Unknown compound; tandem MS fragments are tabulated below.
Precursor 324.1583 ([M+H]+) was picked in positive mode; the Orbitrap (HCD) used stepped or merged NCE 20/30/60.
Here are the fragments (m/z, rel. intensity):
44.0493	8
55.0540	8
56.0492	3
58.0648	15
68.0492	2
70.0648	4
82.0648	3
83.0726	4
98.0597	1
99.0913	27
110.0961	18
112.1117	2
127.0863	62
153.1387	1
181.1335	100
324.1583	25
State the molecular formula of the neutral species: C15H22ClN5O
Substructure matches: lactam; tertiary amine; aniline nitrogen; piperidine; pyrimidine; aryl chloride
Which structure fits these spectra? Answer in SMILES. CN1CCC(N2CCC(N(C)c3ncc(Cl)cn3)CC2)C1=O
